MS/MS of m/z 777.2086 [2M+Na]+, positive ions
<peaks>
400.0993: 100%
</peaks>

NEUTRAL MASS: 377.1097
FORMULA: C19H20FNO4S
PRECURSOR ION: C38H40F2N2NaO8S2+
RDBE: 10
INSTRUMENT: Bruker timsTOF Pro 2
COLLISION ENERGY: 40 eV
CCS: 265.9
